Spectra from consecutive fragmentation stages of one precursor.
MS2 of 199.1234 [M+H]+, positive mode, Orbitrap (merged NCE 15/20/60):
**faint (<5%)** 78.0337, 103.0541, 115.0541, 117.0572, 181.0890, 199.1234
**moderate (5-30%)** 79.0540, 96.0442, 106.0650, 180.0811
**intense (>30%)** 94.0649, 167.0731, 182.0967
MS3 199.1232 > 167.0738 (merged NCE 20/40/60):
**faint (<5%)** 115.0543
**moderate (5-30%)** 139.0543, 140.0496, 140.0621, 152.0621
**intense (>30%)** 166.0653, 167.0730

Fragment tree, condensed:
C13H15N2+ -(CH6N)-> C12H9N+
Molecular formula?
C13H14N2
Can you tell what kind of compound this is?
Organonitrogen compounds / Amines
In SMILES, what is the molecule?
NC(Cc1ccccn1)c1ccccc1
Any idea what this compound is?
Lanicemine
